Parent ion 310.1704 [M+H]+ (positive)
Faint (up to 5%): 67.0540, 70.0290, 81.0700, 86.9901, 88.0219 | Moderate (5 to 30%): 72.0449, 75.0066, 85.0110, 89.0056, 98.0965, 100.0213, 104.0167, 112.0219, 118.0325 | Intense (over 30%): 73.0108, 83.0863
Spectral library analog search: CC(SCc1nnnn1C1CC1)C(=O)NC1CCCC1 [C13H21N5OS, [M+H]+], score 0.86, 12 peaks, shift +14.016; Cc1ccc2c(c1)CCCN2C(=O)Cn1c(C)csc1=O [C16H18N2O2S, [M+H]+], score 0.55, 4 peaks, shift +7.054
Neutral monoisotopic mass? 309.1623
Give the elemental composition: C14H23N5OS
What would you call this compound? N-cyclohexyl-2-{[(1-cyclopropyl-1H-1,2,3,4-tetrazol-5-yl)methyl]sulfanyl}propanamide
Can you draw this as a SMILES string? CC(SCc1nnnn1C1CC1)C(=O)NC1CCCCC1
Instrument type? Bruker timsTOF Pro 2
CE: 60 eV
CCS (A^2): 177.8
